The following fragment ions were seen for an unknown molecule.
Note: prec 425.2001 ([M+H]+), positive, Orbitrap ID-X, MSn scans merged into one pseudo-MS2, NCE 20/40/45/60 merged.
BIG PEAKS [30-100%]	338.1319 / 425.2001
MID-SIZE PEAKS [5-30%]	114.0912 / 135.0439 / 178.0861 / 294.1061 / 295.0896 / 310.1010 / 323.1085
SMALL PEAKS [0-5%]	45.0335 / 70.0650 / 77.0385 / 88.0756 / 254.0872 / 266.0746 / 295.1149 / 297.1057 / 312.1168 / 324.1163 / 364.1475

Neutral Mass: 424.1933
Precursor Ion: C23H29N4O2S+
Fragments: 338.1319 C19H20N3OS+; 310.1010 C17H16N3OS+; 295.0896 C17H15N2OS+; 294.1061 C17H16N3S+; 114.0912 C6H12NO+
Formula: C23H28N4O2S
Rdbe: 12
Groups: alcohol, methoxy, tertiary amine, benzene ring, piperazine, thiophene, pyrimidine
Smiles: COc1ccc(-c2nc(N3CCN(CCO)CC3)c3c4c(sc3n2)CCCC4)cc1
